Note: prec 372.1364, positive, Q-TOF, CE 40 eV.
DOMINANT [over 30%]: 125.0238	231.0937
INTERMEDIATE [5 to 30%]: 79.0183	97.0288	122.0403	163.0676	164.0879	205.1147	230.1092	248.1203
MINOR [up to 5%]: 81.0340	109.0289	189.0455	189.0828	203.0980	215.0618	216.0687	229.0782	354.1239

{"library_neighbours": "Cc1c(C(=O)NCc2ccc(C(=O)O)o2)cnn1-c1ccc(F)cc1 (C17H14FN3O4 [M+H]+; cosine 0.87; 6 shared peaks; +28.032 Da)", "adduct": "[M+H]+", "neutral_mass": "371.1281", "formula": "C19H18FN3O4", "smiles": "O=C(NCc1ccc(C(=O)O)o1)c1cnn(-c2ccc(F)cc2)c1C(C)C"}
